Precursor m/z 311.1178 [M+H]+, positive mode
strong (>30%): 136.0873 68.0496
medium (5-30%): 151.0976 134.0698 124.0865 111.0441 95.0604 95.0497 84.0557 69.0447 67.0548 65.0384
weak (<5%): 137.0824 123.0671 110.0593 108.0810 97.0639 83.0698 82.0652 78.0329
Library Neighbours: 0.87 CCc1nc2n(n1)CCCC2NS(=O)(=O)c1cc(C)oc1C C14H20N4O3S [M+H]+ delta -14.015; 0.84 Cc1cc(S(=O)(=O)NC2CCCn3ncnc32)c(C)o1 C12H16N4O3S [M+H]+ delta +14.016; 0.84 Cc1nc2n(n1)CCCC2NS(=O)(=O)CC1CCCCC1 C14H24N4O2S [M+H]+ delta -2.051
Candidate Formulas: C13H18N4O3S (+1.8 ppm), C15H19ClF4 (-2.0 ppm), C10H22N4O3S2 (-9.1 ppm), C8H16F2N8OS (-9.9 ppm); 46 CHNOPSFCl formulas within 10 ppm
Formula: C13H18N4O3S
Fragments: 151.0976 C7H11N4+, 136.0873 C7H10N3+, 95.0604 C5H7N2+, 95.0497 C6H7O+, 84.0557 C3H6N3+, 68.0496 C4H6N+, 67.0548 C5H7+, 65.0384 C5H5+
Smiles: S(=O)(=O)(NC1CCCn2nc(C)nc21)c1cc(C)oc1C
Instrument: Bruker timsTOF Pro 2
Collision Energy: 60 eV
Ccs: 171.2
